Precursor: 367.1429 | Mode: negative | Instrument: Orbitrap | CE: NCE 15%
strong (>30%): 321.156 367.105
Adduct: [M+Cl]-
Formula: C18H24N2O4
